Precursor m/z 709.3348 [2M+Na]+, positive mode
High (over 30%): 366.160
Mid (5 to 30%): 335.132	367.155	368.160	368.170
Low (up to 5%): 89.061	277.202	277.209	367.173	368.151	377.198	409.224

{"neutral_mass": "343.1718", "formula": "C19H25N3OS", "instrument": "Bruker timsTOF Pro 2", "collision_energy": "20/40/60 eV combined"}
